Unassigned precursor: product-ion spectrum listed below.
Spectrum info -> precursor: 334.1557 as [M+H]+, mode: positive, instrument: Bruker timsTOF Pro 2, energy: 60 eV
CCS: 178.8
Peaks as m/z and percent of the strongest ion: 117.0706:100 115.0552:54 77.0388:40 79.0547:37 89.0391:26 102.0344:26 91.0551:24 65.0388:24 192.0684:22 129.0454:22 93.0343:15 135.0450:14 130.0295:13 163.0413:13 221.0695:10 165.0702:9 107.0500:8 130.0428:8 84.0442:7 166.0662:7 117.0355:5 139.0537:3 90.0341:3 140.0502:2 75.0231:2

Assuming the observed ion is [M+H]+, M is 334.1557 - 1.0073 = 333.1484 Da.
Only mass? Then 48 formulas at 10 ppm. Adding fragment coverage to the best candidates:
C13H19N9S 0.0 ppm, 93%
C17H20FN3O3 -1.3 ppm, 98%
C20H19N3O2 +2.1 ppm, 100%
C18H24NO3P -2.9 ppm, 94%
C13H16FN9O +6.7 ppm, 97%
Result: C20H19N3O2 (+2.1 ppm, RDBE 13). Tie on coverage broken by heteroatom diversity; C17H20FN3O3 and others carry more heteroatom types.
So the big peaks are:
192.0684 C13H8N2+, loss of C7H12NO2
130.0295 C8H4NO+, loss of C12H16N2O
129.0454 C8H5N2+, loss of C12H15NO2
93.0343 C6H5O+, loss of C14H15N3O
79.0547 C6H7+, loss of C14H13N3O2
77.0388 C6H5+, loss of C14H15N3O2; phenyl
65.0388 C5H5+, loss of C15H15N3O2
Annotation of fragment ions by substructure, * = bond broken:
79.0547 *c1ccccc1
77.0388 *c1ccccc1
The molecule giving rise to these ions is CCN(C(=O)c1nn(-c2ccccc2)c(=O)c2ccccc12)C1CC1 (C20H19N3O2).
